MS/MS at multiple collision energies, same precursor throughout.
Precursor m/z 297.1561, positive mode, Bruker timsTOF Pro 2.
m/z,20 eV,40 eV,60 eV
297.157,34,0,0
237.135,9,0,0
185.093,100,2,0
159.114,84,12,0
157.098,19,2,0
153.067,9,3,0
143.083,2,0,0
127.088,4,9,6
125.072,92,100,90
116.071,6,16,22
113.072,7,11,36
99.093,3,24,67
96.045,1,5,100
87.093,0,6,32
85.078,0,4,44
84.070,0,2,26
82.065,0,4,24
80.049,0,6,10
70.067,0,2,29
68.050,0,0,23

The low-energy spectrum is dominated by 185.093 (C8H13N2O3+), the high-energy spectrum by 96.045 (C5H6NO+).
Which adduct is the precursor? [M+H]+
Fragment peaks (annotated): 185.093 C8H13N2O3+; 159.114 C7H15N2O2+; 157.098 C7H13N2O2+; 125.072 C6H9N2O+; 116.071 C5H10NO2+; 113.072 C5H9N2O+; 99.093 C5H11N2+; 96.045 C5H6NO+
Molecular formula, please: C13H20N4O4
Any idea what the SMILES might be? COCC(=O)N1CCN(C(=O)NCc2cc(C)no2)CC1
